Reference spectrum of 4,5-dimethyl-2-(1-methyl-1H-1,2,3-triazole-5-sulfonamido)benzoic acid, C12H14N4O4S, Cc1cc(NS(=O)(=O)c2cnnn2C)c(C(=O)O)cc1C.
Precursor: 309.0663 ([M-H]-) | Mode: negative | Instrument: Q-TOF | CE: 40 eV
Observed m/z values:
TALL [30-100%]: 120.082 [C8H10N-]
MEDIUM [5-30%]: 119.074 [C8H9N-]	164.072 [C9H10NO2-]
SHORT [0-5%]: 118.066 [C8H8N-]	149.030	158.085	163.064	171.093	221.039
Ion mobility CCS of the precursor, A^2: 164.5
